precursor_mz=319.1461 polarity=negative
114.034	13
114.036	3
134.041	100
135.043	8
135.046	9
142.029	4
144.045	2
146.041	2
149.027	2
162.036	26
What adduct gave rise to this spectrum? [M-H]-. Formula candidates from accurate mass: C17H21FN2O3 (-0.8 ppm), C12H22ClFN6O (+1.9 ppm), C15H21ClN6 (+5.5 ppm), C10H24N8S2 (-9.9 ppm); 35 CHNOPSFCl formulas within 10 ppm. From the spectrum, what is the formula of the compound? C17H21FN2O3. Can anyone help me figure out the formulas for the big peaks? 162.036 C9H5FNO-, 142.029 C9H4NO-, 134.041 C8H5FN-, 114.034 C8H4N-. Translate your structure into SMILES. CC(C)(O)CN(C(=O)CC1C(=O)Nc2c(F)cccc21)C1CC1. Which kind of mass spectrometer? Bruker timsTOF Pro 2. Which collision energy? 60 eV. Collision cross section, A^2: 171.6.
